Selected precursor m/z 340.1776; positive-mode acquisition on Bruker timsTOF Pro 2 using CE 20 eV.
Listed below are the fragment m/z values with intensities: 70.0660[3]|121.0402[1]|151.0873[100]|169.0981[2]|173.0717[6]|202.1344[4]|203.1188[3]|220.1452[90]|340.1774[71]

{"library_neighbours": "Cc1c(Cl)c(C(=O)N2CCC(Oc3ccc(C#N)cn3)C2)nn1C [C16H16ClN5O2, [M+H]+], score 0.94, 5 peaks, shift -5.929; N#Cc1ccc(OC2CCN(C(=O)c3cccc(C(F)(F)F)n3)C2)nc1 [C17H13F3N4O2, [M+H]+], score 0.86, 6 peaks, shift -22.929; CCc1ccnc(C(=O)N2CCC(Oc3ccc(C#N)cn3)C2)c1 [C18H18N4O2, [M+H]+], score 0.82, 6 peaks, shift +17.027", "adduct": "[M+H]+", "candidate_formulas": "C18H21N5O2 (+2.4 ppm), C17H26ClN3O2 (-3.0 ppm), C11H26N5O5P (+9.3 ppm); 33 CHNOPSFCl formulas within 10 ppm", "formula": "C18H21N5O2", "diagnostic_ions": "70.0660 = pyrrolinium (proline/pyrrolidine immonium)", "smiles": "CC(C)(C)c1cc(C(=O)N2CCC(Oc3ccc(C#N)cn3)C2)[nH]n1"}
